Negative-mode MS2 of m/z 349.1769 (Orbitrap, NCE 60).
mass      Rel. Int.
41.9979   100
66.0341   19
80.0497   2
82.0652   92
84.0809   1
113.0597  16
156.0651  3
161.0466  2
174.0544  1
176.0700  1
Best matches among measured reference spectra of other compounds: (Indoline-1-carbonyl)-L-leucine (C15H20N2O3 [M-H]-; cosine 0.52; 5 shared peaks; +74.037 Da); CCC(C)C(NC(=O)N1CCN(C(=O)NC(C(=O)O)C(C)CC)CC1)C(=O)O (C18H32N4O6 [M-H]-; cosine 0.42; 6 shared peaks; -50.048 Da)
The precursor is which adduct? [M-H]-
Possible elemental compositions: C18H26N2O5 (0.0 ppm), C16H28F2N2O2S (+0.6 ppm), C18H32ClFOS (-1.3 ppm), C11H26N8O3S (-1.9 ppm), C12H27N6O4P (+3.0 ppm); 20 CHNOPSFCl formulas within 5 ppm
What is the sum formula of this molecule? C18H26N2O5
What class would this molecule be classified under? Organic acids and derivatives / Carboxylic acids and derivatives
Name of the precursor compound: N-[(6,7-dimethoxy-3,4-dihydroisoquinolin-2(1H)-yl)carbonyl]-L-leucine
Proposed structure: COc1cc2c(cc1OC)CN(C(=O)NC(CC(C)C)C(=O)O)CC2
